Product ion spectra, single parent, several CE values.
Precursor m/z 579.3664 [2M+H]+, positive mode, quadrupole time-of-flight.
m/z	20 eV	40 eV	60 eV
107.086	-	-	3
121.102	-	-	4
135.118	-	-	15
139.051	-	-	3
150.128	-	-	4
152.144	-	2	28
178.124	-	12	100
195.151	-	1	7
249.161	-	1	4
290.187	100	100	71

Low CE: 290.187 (C16H24N3O2+) most intense. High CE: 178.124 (C11H16NO+) most intense.
Fragment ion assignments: 290.187 C16H24N3O2+; 178.124 C11H16NO+; 152.144 C10H18N+; 135.118 C10H15+. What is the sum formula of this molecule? C16H23N3O2. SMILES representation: Cc1cc(CNC(=O)N2CC3C4CCC(CC4)C3C2)on1.
